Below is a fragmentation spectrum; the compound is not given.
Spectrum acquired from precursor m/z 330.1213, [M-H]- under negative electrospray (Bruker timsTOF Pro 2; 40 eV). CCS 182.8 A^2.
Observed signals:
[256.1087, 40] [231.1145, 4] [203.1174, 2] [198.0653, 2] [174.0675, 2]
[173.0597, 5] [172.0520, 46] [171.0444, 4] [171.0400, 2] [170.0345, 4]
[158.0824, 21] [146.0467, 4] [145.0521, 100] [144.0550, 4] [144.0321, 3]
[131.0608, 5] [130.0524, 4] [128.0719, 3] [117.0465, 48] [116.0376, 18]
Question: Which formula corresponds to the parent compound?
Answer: C15H17N5O4
Question: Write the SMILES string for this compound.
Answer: O=C(O)CN(C(=O)c1ccc(-n2cnnn2)cc1)C1CCOCC1
